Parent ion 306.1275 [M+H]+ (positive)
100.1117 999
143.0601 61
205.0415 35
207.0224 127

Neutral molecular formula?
C15H19N3O2S
Annotate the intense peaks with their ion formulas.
207.0224 C9H7N2O2S+, 143.0601 C9H7N2+, 100.1117 C6H14N+
Moieties:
aniline nitrogen, sulfonamide, benzene ring, pyridine, piperidine
SMILES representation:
CC1CCN(S(=O)(=O)Nc2cccc3cccnc23)CC1
Instrument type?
Orbitrap ID-X
Energy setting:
NCE 20
